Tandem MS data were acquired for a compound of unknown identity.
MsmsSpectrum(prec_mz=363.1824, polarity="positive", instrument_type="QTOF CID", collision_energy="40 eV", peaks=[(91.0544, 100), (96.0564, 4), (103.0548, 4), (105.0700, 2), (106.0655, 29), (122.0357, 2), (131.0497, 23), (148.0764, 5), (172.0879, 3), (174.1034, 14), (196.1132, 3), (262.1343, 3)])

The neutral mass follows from [M+H]+ as 363.1824 - 1.0073 = 362.1751 Da.
Accurate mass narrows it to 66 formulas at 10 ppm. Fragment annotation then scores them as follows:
C19H27N2O3P -2.2 ppm, 100%
C21H22N4O2 +2.3 ppm, 100%
C20H27ClN2O2 -2.7 ppm, 100%
C16H23ClN8 +4.7 ppm, 100%
Spectrum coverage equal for C21H22N4O2 and C16H23ClN8. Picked C21H22N4O2, +2.3 ppm, RDBE 13.
How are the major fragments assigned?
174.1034 C10H12N3+, loss of C11H11NO2
148.0764 C9H10NO+, loss of C12H13N3O
131.0497 C9H7O+, loss of C12H16N4O
106.0655 C7H8N+, loss of C14H15N3O2
103.0548 C8H7+, loss of C13H16N4O2
96.0564 C4H6N3+, loss of C17H17NO2
91.0544 C7H7+, loss of C14H16N4O2; benzyl/tropylium
Fragment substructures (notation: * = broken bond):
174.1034 *Nc1ccnn1Cc1ccccc1
148.0764 *C(NC(C)=O)c1ccccc1
131.0497 *C(=O)CC(*)c1ccccc1
106.0655 *NC(*)c1ccccc1
Candidate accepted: c1ccc(C(CC(=O)Nc2ccnn2Cc2ccccc2)NC(C)=O)cc1, C21H22N4O2.
